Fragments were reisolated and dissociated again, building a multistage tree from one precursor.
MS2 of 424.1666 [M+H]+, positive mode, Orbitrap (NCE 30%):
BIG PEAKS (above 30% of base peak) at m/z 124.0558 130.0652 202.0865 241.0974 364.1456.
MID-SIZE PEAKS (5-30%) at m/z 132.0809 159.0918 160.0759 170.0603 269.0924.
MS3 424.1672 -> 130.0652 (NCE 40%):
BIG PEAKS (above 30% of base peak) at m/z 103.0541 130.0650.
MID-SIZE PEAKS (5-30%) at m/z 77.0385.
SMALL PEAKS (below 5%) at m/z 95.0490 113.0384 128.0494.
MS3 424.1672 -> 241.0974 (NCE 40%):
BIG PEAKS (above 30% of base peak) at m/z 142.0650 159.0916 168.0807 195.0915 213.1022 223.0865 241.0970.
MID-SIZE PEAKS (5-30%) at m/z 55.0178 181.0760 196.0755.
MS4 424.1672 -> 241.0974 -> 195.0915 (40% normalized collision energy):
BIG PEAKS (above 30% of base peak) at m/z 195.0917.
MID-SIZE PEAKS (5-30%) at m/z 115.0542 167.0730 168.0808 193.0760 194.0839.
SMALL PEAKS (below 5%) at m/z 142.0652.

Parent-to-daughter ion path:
C23H23FN3O4+ -(C14H15FN2O4)-> C9H8N+
C23H23FN3O4+ -(C9H10FNO2)-> C14H13N2O2+ -(CH2O2)-> C13H11N2+
Formula	C23H22FN3O4
Smiles	COC(=O)C(Cc1c[nH]c2ccccc12)NC(=O)C1CC(=O)N(c2ccccc2F)C1
Name	EiM08-09419
